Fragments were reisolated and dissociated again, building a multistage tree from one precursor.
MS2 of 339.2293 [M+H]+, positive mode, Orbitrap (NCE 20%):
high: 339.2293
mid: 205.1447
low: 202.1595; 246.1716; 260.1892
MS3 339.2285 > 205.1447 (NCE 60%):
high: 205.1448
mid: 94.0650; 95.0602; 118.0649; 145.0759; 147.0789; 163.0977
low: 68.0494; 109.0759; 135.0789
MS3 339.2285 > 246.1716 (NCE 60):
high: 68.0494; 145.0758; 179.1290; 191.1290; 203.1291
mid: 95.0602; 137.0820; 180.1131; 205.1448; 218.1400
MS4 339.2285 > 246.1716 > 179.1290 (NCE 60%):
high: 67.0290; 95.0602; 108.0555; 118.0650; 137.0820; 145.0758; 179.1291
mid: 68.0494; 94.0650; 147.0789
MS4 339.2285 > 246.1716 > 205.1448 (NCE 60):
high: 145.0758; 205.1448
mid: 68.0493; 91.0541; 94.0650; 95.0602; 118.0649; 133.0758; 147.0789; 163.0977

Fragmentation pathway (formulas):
C19H27N6+ -(C8H10N2)-> C11H17N4+
C19H27N6+ -(C6H7N)-> C13H20N5+ -(C4H5N)-> C9H15N4+
C19H27N6+ -(C6H7N)-> C13H20N5+ -(C2H3N)-> C11H17N4+
Q: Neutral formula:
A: C19H26N6
Q: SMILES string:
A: Cc1cc(N2CCCC2)nc(N2CCN(Cc3cccnc3)CC2)n1
